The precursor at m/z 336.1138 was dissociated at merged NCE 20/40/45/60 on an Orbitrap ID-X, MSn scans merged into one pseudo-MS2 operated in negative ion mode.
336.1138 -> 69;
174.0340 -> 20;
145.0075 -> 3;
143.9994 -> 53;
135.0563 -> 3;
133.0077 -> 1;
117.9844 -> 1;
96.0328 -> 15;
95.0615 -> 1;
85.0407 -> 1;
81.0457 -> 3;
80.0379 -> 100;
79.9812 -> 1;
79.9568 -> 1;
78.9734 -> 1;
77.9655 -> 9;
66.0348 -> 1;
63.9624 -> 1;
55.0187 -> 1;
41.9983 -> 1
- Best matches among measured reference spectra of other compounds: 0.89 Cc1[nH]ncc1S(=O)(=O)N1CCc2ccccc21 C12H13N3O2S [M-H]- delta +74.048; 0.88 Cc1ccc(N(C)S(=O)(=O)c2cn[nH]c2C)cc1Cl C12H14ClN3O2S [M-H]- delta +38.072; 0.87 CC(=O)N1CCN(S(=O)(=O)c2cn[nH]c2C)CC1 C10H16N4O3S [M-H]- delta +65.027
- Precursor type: [M-H]-
- Chemical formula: C14H19N5O3S
- For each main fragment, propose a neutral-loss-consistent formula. 174.0340 C5H8N3O2S-, 80.0379 C4H4N2-, 77.9655 NO2S-
- Annotated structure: COc1ccnc(N2CCN(S(=O)(=O)c3cn[nH]c3C)CC2)c1
